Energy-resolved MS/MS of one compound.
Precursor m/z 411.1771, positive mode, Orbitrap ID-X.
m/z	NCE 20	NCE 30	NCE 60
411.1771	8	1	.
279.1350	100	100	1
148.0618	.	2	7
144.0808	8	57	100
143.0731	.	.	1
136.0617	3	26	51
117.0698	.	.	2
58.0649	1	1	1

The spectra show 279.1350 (C15H15N6+) as the strongest signal at low energy, with 144.0808 (C10H10N+) taking its place at high energy.
adduct	[M+H]+
fragments	279.1350 C15H15N6+, 144.0808 C10H10N+, 136.0617 C5H6N5+
formula	C20H22N6O4
smiles	OCC1OC(n2cnc3c(NCCc4c[nH]c5ccccc45)ncnc32)C(O)C1O
name	A2AR-agonist-1
